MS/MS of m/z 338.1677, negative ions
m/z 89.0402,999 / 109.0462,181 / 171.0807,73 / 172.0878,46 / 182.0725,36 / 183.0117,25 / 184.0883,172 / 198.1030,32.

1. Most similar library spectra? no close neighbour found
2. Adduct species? [M-H]-
3. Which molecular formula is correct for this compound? C20H22FN3O
4. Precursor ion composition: C20H21FN3O-
5. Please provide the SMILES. c1cccc(C)c1-c1cc(NCc2cccc(C)c2F)n(CCO)n1
6. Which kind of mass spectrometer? Bruker timsTOF Pro 2
7. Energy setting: 60 eV
8. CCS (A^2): 189.4
